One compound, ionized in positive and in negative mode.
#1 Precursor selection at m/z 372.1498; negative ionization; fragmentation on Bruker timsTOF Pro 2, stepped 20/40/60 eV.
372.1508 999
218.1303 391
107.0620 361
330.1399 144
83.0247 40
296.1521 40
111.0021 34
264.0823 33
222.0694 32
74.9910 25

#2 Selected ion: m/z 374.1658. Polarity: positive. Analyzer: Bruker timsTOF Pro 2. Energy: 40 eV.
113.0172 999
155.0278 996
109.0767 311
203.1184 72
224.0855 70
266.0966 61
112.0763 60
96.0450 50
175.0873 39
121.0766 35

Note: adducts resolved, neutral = 373.1571 from 372.1498 as [M-H]-; 373.1585 from 374.1658 as [M+H]+.
Elemental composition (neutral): C18H23N5O2S
Peak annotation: from the [M+H]+ precursor, 224.0855 C10H14N3OS+, 203.1184 C12H15N2O+, 155.0278 C6H7N2OS+, 113.0172 C4H5N2S+, 109.0767 C6H9N2+
Annotation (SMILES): CC(=O)Nc1nc(CN2CCCC(C(=O)Nc3cccc(C)n3)C2)cs1
